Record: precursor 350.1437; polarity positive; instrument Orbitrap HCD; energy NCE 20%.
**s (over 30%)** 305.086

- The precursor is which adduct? [M+H]+
- Possible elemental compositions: C19H19N5S (+0.9 ppm), C8H19ClF3N9O (+3.2 ppm), C8H22ClF2N9S (-3.2 ppm), C11H23F3N3O4P (-4.0 ppm); 31 CHNOPSFCl formulas within 5 ppm
- What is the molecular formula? C19H19N5S
- What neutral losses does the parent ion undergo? C2H7N (dimethylamine or ethylamine) to 305.086
- Groups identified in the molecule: tertiary amine; benzene ring; pyridine; thiophene; pyrimidine
- SMILES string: CN(C)C(CNc1ncnc2cnccc12)c1csc2ccccc12
